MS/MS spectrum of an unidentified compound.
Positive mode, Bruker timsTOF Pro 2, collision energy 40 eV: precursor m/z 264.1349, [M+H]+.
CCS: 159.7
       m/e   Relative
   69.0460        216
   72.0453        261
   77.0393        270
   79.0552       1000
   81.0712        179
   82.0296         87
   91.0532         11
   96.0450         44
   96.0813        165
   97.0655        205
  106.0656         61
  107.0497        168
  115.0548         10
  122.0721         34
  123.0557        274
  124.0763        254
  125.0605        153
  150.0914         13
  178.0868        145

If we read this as [M+H]+, the neutral should be 264.1349 - 1.0073 = 263.1276 Da.
10 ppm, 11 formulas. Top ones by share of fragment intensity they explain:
C10H18FN3O4 -1.9 ppm, 72%
C13H17N3O3 +2.4 ppm, 100%
C7H18N7O2P +6.3 ppm, 100%
Fragment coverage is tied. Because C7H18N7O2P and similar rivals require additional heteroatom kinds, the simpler C13H17N3O3 is chosen (+2.4 ppm; RDBE 7).
What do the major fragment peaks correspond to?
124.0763 C7H10NO+, loss of C6H8N2O2
123.0557 C6H7N2O+, loss of C7H11NO2
97.0655 C6H9O+, loss of C7H9N3O2
79.0552 C6H7+, loss of C7H11N3O3
77.0393 C6H5+, loss of C7H13N3O3
72.0453 C3H6NO+, loss of C10H12N2O2
69.0460 C3H5N2+, loss of C10H13NO3
Fragment-to-structure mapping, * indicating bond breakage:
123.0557 *C(=O)CCn1cccn1
79.0552 *C1CC2CC2(*)C1
77.0393 *C1CC2CC2(*)C1
72.0453 *CCC(=O)N*
This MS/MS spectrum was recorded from O=C(CCn1cccn1)NC1CC2CC2(C(=O)O)C1, which has the formula C13H17N3O3.
